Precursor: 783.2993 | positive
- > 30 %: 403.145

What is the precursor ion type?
[2M+Na]+
Which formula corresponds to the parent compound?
C19H22F2N2O4
Instrument:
Bruker timsTOF Pro 2
Energy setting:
20/40/60 eV combined
Collision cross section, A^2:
250.9
